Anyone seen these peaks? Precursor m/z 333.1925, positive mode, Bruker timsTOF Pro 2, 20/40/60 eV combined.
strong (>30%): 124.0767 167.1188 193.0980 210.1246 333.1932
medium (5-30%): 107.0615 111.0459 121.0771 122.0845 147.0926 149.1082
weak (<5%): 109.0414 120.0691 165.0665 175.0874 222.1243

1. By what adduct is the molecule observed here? [M+H]+
2. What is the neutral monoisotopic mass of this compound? 332.1848
3. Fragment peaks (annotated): 193.0980 C10H13N2O2+, 167.1188 C9H15N2O+, 124.0767 C7H10NO+
4. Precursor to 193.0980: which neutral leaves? C7H12N2O
5. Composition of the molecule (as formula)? C17H24N4O3
6. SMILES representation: CCc1nc(C)c(CNC(=O)C2CCCOC2c2nccn2C)o1
